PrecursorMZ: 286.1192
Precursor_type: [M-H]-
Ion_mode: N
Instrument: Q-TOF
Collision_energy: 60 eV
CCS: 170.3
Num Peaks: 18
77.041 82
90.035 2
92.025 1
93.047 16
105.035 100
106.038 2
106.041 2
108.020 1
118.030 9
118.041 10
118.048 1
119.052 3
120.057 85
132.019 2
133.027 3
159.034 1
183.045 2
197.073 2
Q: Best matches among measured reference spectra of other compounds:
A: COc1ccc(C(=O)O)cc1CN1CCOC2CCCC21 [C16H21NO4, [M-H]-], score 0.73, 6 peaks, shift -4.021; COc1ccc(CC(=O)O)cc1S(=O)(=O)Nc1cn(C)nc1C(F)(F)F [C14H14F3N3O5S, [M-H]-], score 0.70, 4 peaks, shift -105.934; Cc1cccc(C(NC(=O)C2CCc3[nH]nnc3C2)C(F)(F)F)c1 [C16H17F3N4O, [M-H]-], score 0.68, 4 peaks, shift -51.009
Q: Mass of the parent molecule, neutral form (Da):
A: 287.1270
Q: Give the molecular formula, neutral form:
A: C15H17N3O3
Q: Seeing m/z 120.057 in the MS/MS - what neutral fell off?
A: C9H10O3
Q: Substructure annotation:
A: amide; phenol; methoxy; benzene ring; pyrazole
Q: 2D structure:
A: COC(C(=O)N1CCc2[nH]ncc2C1)c1ccc(O)cc1
